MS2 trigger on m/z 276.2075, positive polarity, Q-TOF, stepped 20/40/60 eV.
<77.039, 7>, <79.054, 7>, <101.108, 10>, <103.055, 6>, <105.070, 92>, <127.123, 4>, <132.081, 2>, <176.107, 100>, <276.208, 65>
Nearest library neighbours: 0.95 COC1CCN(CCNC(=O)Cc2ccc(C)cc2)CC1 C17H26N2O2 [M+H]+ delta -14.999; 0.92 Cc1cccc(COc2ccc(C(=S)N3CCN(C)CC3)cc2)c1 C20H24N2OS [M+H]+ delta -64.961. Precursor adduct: [M+H]+. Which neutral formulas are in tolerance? C16H25N3O (+1.7 ppm), C14H30NO2P (-4.3 ppm), C15H30ClNO (-5.0 ppm); 5 CHNOPSFCl formulas within 10 ppm. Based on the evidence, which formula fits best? C16H25N3O. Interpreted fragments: 176.107 C11H14NO+; 127.123 C7H15N2+; 105.070 C8H9+; 103.055 C8H7+; 101.108 C5H13N2+; 79.054 C6H7+; 77.039 C6H5+. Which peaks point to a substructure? 77.039 = phenyl. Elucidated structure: Cc1ccccc1CC(=O)NCCN1CCN(C)CC1. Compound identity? 2-(2-methylphenyl)-N-[2-(4-methylpiperazin-1-yl)ethyl]acetamide.
